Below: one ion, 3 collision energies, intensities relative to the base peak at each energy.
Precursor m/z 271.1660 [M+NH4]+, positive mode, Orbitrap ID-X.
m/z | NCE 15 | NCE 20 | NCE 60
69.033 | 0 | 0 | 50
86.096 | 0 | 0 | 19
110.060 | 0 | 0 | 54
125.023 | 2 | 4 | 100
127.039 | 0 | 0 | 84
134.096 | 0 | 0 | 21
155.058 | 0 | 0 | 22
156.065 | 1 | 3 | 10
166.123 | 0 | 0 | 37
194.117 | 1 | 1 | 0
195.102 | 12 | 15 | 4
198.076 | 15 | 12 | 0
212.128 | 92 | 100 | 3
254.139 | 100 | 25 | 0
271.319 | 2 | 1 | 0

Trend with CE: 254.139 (C13H20NO4+) dominant early, 125.023 (C6H5O3+) dominant late.
Question: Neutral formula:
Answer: C13H19NO4
Question: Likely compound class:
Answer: Pyranones and derivatives
Question: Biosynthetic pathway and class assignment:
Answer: Polyketides / Cyclic polyketides / 2-pyrone derivatives
Question: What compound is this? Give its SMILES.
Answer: CCC(C)C(NC(C)=O)c1cc(OC)cc(=O)o1
Question: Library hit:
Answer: Campyrone A
